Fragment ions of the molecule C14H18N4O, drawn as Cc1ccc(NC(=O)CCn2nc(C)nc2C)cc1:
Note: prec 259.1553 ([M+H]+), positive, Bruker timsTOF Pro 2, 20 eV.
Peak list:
98.072:457[C4H8N3+] 106.065:64[C7H8N+] 134.061:172[C8H8NO+] 144.081:25[C10H10N+] 152.082:195[C7H10N3O+] 162.092:999[C10H12NO+] 259.156:874[C14H19N4O+]
CCS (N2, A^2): 165.1
